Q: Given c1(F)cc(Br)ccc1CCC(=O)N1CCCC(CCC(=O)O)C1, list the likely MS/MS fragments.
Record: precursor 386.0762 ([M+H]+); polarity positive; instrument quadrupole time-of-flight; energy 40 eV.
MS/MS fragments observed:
large, 30-100%: [96.0809 [C6H10N+], 140.1075 [C8H14NO+]]
medium, 5-30%: [158.1181 [C8H16NO2+], 200.9717 [C8H7BrF+]]
small, 0-5%: [122.0524 [C8H7F+], 186.9562 [C7H5BrF+]]
